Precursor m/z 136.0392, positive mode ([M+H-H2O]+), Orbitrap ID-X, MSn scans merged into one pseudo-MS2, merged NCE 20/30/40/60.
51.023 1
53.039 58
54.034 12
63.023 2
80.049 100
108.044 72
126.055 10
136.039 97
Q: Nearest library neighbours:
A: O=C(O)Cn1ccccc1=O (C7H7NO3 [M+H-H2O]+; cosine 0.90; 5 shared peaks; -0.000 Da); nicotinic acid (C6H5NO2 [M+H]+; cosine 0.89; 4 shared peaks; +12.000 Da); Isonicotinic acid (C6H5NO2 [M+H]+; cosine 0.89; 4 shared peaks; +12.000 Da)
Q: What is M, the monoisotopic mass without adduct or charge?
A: 153.0426
Q: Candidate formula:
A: C7H7NO3
Q: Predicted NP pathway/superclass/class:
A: Amino acids and Peptides; Small peptides; Aminoacids
Q: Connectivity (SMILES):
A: Nc1c(O)cccc1C(=O)O
Q: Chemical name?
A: 2-Amino-3-hydroxybenzoic acid
Q: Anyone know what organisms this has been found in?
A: Homo sapiens, Streptomyces chartreusis, Streptomyces antibioticus
